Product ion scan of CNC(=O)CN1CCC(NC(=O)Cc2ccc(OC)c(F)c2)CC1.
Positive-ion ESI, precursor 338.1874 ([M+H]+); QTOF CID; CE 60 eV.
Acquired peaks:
strong (>30%): 139.056 [C8H8FO+]
medium (5-30%): 70.066 [C4H8N+] 77.039 [C6H5+] 96.081 [C6H10N+] 105.034
weak (<5%): 84.081 [C5H10N+] 96.039 109.045 [C7H6F+] 124.032 236.109 [C13H15FNO2+]
Ion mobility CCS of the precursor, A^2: 185.2
